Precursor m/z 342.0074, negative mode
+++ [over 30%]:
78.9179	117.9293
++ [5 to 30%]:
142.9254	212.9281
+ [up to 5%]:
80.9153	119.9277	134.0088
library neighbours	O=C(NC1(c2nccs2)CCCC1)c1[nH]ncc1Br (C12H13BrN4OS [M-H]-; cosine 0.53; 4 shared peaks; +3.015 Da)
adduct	[M-H]-
neutral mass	343.0143
formula	C10H13BrF3N3O2
fragments	212.9281 C4HBrF3N2-, 142.9254 C3BrN2-, 78.9179 Br-
diagnostic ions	78.9179 = bromide
smiles	CCC(O)C(C)NC(=O)c1n[nH]c(C(F)(F)F)c1Br
instrument	Bruker timsTOF Pro 2
collision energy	60 eV
ccs	172.8
